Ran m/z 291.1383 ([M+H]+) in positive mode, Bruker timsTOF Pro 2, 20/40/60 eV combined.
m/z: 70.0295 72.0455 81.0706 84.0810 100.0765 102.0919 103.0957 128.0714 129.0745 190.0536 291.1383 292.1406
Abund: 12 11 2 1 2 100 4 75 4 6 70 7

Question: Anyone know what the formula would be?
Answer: C12H22N2O4S
Question: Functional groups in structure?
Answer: sulfone; urea; morpholine
Question: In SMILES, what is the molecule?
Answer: S1(=O)(=O)CCCCC1CNC(=O)N1CCOCC1C
Question: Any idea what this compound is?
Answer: (3R)-N-[(1,1-dioxo-1lambda6-thian-2-yl)methyl]-3-methylmorpholine-4-carboxamide
